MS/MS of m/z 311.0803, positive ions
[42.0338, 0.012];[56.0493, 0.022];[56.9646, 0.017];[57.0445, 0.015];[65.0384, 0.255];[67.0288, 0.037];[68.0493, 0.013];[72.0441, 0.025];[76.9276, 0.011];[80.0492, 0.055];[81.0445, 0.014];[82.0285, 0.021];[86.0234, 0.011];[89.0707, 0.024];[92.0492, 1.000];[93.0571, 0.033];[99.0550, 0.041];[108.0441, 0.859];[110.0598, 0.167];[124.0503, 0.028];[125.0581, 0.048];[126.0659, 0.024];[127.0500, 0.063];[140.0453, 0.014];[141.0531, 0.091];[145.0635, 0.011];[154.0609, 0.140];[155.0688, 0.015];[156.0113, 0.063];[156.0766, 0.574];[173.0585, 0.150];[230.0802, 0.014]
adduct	[M+H]+
neutral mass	310.0736
formula	C12H14N4O4S
fragments	156.0766 C6H10N3O2+; 154.0609 C6H8N3O2+; 92.0492 C6H6N+
smiles	COc1cc(NS(=O)(=O)c2ccc(N)cc2)nc(OC)n1
name	sulfadimethoxine
instrument	Orbitrap ID-X
collision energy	NCE 60%
